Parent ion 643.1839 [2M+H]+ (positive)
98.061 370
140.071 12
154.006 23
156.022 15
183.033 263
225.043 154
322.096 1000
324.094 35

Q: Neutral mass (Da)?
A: 321.0880
Q: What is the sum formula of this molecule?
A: C15H16ClN3O3
Q: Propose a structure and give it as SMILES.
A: COc1c(Cl)cccc1-c1noc(CC2CCCC(=O)N2)n1
Q: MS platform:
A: Bruker timsTOF Pro 2
Q: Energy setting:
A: stepped 20/40/60 eV
Q: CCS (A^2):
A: 225.2
